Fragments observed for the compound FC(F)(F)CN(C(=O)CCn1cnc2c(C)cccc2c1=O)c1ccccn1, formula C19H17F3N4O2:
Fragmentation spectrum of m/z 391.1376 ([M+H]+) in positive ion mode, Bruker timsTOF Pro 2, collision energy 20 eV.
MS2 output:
136.037 <4.6> "C5H5F3N+", 161.072 <85.5>, 177.064 <4.6> "C7H8F3N2+", 215.082 <95.6> "C12H11N2O2+", 231.075 <100.0> "C10H10F3N2O+",
391.139 <40.1> "C19H18F3N4O2+"
CCS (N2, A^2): 178.6
